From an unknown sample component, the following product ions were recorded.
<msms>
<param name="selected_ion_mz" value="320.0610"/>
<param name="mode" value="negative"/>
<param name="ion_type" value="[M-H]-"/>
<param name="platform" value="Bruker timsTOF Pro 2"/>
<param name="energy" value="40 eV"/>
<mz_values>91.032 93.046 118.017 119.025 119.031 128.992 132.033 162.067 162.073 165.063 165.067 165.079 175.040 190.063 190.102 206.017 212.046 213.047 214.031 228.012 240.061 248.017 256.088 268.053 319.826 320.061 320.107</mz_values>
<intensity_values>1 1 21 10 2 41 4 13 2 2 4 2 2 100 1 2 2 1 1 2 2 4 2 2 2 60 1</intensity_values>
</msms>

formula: C15H13ClFN3O2
smiles: CN(C)C(=O)c1cc(NC(=O)c2cc(F)cc(Cl)c2)ccn1
